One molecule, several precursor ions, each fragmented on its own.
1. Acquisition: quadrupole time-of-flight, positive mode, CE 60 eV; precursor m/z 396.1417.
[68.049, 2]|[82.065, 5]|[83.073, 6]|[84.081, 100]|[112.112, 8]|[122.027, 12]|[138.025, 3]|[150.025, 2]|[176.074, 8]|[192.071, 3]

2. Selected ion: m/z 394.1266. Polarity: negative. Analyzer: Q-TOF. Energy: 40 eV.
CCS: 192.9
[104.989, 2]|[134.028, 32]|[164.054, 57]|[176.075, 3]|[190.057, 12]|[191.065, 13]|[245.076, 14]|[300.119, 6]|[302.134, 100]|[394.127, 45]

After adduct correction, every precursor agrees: 395.1344 from 396.1417 as [M+H]+; 395.1339 from 394.1266 as [M-H]-.
formula: C18H25N3O3S2
fragments: from the [M-H]- precursor, 302.134 C16H20N3OS-, 245.076 C13H13N2OS-, 191.065 C10H11N2S-, 164.054 C9H10NS-, 134.028 C4H8NO2S-
smiles: CCS(=O)(=O)N1CCCC(C(=O)Nc2sc3c(c2C#N)CCCCC3)C1
